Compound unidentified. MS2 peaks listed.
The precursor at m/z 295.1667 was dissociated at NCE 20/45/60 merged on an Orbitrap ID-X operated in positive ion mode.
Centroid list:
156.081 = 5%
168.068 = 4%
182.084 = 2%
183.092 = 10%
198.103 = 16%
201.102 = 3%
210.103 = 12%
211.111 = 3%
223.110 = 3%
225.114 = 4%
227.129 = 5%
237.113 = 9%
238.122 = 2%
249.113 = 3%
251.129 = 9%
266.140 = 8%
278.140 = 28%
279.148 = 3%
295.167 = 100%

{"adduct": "[M+H]+", "fragments": "278.140 C16H16N5+; 266.140 C15H16N5+; 198.103 C12H12N3+; 183.092 C12H11N2+; 168.068 C11H8N2+", "formula": "C16H18N6", "rdbe": "11", "smiles": "Cc1cc(-c2ccnc(Nc3cnn(C)c3)n2)ccc1CN"}
